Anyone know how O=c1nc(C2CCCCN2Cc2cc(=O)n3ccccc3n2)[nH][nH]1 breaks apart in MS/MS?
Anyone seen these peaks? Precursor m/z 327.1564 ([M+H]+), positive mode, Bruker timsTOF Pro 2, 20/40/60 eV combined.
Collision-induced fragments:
78.035, 3; 82.066, 3 C5H8N+; 83.074, 2 C5H9N+; 95.061, 2; 105.046, 3; 120.081, 6; 131.061, 16 C8H7N2+; 159.056, 31 C9H7N2O+; 214.135, 6 C13H16N3+; 224.119, 4 C14H14N3+; 242.129, 100 C14H16N3O+; 327.157, 25 C16H19N6O2+
CCS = 176.4
